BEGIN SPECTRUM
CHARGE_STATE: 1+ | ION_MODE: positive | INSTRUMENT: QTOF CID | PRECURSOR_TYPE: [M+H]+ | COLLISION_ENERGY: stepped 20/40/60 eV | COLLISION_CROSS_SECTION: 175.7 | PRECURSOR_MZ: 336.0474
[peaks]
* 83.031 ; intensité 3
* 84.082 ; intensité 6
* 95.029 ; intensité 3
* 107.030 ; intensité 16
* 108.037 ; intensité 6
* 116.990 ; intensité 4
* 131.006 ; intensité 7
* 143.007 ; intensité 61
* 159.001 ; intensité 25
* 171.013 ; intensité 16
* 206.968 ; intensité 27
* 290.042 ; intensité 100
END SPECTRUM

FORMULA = C13H15ClFNO4S
SMILES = Cc1cc(S(=O)(=O)N2CCCCC2C(=O)O)c(Cl)cc1F
